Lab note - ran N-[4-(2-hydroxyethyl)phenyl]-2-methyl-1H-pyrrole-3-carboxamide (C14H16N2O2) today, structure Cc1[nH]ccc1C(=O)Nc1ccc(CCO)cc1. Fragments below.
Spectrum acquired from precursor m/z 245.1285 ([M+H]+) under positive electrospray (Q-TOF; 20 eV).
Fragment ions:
large [30-100%]: 108.0450 [C6H6NO+] 245.1294 [C14H17N2O2+] 120.0813 [C8H10N+] 82.0658 [C5H8N+]. small [0-5%]: 138.0927 [C8H12NO+].
